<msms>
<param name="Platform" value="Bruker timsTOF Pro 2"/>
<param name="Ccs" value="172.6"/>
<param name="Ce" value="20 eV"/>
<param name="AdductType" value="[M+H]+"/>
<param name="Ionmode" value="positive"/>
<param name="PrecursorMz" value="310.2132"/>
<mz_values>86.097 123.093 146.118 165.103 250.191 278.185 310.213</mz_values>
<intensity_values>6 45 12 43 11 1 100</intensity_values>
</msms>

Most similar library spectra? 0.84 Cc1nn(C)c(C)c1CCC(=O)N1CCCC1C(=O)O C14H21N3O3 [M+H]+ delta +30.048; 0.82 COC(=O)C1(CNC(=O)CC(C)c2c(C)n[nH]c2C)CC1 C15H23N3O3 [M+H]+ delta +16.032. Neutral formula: C16H27N3O3. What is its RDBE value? 5. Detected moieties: ester; amide; methoxy; pyrazole. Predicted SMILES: CCCC(C)(NC(=O)CCc1c(C)nn(C)c1C)C(=O)OC.
